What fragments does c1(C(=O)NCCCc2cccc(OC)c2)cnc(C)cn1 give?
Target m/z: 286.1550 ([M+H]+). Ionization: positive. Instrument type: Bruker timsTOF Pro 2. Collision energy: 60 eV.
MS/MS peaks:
66.035:18 77.040:24 78.047:24 91.055:100 93.045:62 94.053:7 106.042:9 121.065:51
CCS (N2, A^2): 161.8
